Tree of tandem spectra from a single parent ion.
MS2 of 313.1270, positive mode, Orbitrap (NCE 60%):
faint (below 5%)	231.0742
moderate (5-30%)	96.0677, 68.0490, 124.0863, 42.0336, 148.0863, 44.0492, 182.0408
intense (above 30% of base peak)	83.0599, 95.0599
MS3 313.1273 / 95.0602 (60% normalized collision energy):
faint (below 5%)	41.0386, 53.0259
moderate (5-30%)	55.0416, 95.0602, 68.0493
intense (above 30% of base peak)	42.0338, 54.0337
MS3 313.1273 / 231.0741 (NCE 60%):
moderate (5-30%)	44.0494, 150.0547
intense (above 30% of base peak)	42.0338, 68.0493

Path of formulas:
C14H16F3N4O+, minus C9H9F3N2O gives C5H7N2+
C14H16F3N4O+, minus C4H6N2 gives C10H10F3N2O+
- Anyone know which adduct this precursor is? [M+H]+
- Molecular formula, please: C14H15F3N4O
- Give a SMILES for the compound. Cn1cncc1CN1CC(Oc2ccnc(C(F)(F)F)c2)C1
